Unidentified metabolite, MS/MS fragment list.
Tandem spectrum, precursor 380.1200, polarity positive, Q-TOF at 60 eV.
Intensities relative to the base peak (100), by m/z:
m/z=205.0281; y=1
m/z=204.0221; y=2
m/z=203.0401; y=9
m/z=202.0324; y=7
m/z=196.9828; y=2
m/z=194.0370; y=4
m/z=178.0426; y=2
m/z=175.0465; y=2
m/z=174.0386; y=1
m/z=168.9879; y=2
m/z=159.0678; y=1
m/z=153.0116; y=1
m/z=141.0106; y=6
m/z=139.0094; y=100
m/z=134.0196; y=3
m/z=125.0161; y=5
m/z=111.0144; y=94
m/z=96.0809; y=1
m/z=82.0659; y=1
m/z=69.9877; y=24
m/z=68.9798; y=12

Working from [M+H]+: M = 380.1200 - 1.0073 = 379.1127 Da.
Accurate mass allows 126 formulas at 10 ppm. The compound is C18H22ClN3O2S (+1.6 ppm, 9 rings plus double bonds).
Proposed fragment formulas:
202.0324 C11H8NOS+, loss of C7H15ClN2O
125.0161 C5H5N2S+, loss of C13H18ClNO2
111.0144 C5H5NS+, loss of C13H18ClN2O2
Parts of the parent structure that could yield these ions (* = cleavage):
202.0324 *c1ccc(OCc2nc(C)c(*)s2)cc1
111.0144 *Cc1nc(C)c(*)s1
The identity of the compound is CNCC1CCN(C(=O)c2sc(COc3ccc(Cl)cc3)nc2C)C1, formula C18H22ClN3O2S.
